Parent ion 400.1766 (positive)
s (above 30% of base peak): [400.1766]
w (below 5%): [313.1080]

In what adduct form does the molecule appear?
[M+H]+
Give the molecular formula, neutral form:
C23H21N5O2
Substance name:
N-[3-(MORPHOLINE-4-CARBONYL)PHENYL]-2-PHENYLIMIDAZO[1,2-A]PYRAZIN-3-AMINE
Molecular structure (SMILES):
O=C(c1cccc(Nc2c(-c3ccccc3)nc3cnccn23)c1)N1CCOCC1
Which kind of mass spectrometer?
Orbitrap ID-X
Energy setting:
NCE 20
